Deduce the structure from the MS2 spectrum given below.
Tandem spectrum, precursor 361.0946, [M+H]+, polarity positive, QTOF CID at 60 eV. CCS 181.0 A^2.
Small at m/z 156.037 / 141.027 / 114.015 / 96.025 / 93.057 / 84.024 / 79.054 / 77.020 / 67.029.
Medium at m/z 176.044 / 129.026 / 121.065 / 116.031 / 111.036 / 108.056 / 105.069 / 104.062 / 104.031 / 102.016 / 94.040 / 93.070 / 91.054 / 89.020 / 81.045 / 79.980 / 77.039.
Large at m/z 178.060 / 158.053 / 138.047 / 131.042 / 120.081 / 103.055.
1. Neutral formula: C14H15F3N4O2S
2. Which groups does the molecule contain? aniline nitrogen, sulfonamide, benzene ring, pyrimidine, trifluoromethyl
3. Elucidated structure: CC(c1ccc(S(N)(=O)=O)cc1)N(C)c1nccc(C(F)(F)F)n1
